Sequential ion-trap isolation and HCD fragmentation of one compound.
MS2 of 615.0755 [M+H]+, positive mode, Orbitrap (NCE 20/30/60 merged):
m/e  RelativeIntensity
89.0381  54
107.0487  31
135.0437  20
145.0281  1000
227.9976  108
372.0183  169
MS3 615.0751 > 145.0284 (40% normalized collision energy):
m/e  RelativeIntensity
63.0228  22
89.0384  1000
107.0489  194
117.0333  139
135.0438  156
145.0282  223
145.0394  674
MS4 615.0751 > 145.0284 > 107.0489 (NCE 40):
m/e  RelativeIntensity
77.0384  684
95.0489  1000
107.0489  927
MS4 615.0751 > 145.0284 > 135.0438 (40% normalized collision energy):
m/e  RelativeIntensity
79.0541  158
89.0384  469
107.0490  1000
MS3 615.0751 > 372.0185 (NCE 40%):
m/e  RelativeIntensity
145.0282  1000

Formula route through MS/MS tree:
C29H25Cl2N2O7S+ -(C20H20Cl2N2O5S)-> C9H5O2+
C29H25Cl2N2O7S+ -(C10H13NO4S)-> C19H12Cl2NO3+
Composition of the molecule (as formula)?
C29H24Cl2N2O7S
Propose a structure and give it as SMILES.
c12c(cc(Cl)c(C(=O)NC(Cc3cccc(S(C)(=O)=O)c3)C(=O)O)c1Cl)CN(C(=O)c1ccc3ccoc3c1)CC2
Identity:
Lifitegrast
